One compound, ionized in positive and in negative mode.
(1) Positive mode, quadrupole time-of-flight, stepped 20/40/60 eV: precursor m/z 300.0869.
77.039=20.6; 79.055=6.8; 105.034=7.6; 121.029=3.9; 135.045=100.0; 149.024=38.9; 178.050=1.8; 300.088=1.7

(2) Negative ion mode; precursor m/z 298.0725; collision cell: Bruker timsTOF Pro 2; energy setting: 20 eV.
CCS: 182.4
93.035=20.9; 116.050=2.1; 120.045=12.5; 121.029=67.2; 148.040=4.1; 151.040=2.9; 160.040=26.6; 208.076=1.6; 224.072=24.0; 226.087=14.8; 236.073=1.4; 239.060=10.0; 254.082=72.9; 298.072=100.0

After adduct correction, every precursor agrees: 299.0796 from 300.0869 as [M+H]+; 299.0798 from 298.0725 as [M-H]-.
1. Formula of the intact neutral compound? C16H13NO5
2. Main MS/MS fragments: from the [M-H]- precursor, 254.082 C15H12NO3-; 224.072 C14H10NO2-; 160.040 C9H6NO2-; 121.029 C7H5O2-; 93.035 C6H5O-
3. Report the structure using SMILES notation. O=C(O)c1ccc(C(=O)NCc2cccc3c2OCO3)cc1
